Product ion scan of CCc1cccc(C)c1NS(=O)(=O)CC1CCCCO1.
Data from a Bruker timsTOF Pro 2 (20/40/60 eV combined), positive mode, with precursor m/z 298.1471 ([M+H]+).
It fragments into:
118.0661:11[C8H8N+] 119.0732:28[C8H9N+] 120.0809:72[C8H10N+] 134.0965:30[C9H12N+] 135.1044:100[C9H13N+] 150.0915:33 198.0587:37[C9H12NO2S+] 234.1854:15
CCS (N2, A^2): 171.7
